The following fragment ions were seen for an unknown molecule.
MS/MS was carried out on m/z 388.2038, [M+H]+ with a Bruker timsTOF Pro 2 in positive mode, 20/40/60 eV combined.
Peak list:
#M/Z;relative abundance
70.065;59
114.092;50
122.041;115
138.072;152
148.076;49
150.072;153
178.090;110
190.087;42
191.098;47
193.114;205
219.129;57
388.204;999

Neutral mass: 387.1958
Which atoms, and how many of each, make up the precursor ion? C21H27FN3O3+
Give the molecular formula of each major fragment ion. 219.129 C13H16FN2+; 193.114 C11H14FN2+; 178.090 C10H11FN2+; 150.072 C9H9FN+; 138.072 C8H9FN+; 122.041 C7H5FN+; 114.092 C6H12NO+; 70.065 C4H8N+
Suggest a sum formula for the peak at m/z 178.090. C10H11FN2+
Single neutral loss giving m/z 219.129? C8H11NO3
State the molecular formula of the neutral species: C21H26FN3O3
Total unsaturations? 10
Which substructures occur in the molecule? amide; alcohol; tertiary amine; aniline nitrogen; benzene ring; piperazine; aryl fluoride
Connectivity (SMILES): CC(=O)Nc1ccc(OCC(O)CN2CCN(c3ccccc3F)CC2)cc1
Assigned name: N-(4-{3-[4-(2-fluorophenyl)piperazin-1-yl]-2-hydroxypropoxy}phenyl)acetamide
